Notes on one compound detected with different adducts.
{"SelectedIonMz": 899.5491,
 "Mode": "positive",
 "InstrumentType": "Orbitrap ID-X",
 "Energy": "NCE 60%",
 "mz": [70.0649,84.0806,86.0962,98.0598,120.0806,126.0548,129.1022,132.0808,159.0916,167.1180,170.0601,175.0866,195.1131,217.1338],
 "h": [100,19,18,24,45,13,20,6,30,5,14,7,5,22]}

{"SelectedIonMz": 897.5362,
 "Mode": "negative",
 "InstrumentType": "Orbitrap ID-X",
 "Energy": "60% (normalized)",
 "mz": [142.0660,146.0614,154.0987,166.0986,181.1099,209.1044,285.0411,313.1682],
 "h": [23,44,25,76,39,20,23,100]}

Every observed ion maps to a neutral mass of 898.5418 from 899.5491 as [M+H]+; 898.5435 from 897.5362 as [M-H]-.
What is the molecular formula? C48H70N10O7
Assigned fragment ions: from the [M-H]- precursor, 313.1682 C17H21N4O2-, 154.0987 C7H12N3O-
SMILES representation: CCC(C)C(NC(=O)C(N)CC(C)C)C(=O)N1CCCC1C(=O)N1CCCC1C(=O)NC(Cc1ccccc1)C(=O)NC(Cc1c[nH]c2ccccc12)C(=O)NC(CCCCN)C(N)=O
